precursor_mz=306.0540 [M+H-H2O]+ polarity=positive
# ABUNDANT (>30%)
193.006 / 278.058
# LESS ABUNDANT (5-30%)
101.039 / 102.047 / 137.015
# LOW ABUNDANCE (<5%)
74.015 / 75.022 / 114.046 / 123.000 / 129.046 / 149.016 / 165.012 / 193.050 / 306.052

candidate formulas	C16H9F4NO2 (+1.1 ppm), C15H14ClNO5 (+3.8 ppm), C15H15FNO2PS (+8.6 ppm); 78 CHNOPSFCl formulas within 10 ppm
formula	C15H14ClNO5
fragments	278.058 C14H13ClNO3+; 193.006 C10H6ClO2+; 165.012 C9H6ClO+; 137.015 C8H6Cl+; 102.047 C8H6+; 101.039 C8H5+
smiles	Cc1c(C(=O)N2CCOCC2C(=O)O)oc2c(Cl)cccc12
instrument	Bruker timsTOF Pro 2
collision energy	stepped 20/40/60 eV
